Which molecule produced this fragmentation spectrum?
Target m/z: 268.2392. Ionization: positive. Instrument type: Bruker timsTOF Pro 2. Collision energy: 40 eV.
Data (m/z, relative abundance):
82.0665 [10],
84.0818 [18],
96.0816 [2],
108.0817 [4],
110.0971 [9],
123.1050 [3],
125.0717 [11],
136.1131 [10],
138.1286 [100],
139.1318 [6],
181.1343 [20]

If [M+H]+ is correct, the neutral compound is 268.2392 - 1.0073 = 267.2319 Da.
Only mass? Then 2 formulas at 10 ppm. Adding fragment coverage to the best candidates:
C15H29N3O +3.2 ppm, 82%
C8H26FN9 +9.0 ppm, 7%
Alternative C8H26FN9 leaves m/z 138.1286 unexplained; C15H29N3O annotates it as C9H16N+.
Given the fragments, C15H29N3O is the most plausible formula (+3.2 ppm; RDBE 3).
Diagnostic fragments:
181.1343 C10H17N2O+, loss of C5H13N
138.1286 C9H16N+, loss of C6H14N2O
136.1131 C9H14N+, loss of C6H16N2O
125.0717 C6H9N2O+, loss of C9H21N
123.1050 C8H13N+, loss of C7H17N2O
110.0971 C7H12N+, loss of C8H18N2O
108.0817 C7H10N+, loss of C8H20N2O
84.0818 C5H10N+, loss of C10H20N2O; tetrahydropyridinium (piperidine type)
82.0665 C5H8N+, loss of C10H22N2O
Bond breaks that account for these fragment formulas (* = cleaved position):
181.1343 *C(=O)NC1CCN(CC(=C)C)CC1
138.1286 *C1CCN(CC(=C)C)CC1
136.1131 *C1CCN(CC(=C)C)CC1
125.0717 *C(=O)NC1CCN(*)CC1
Output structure N(CC(C)(C)C)C(=O)NC1CCN(CC(=C)C)CC1, formula C15H29N3O.
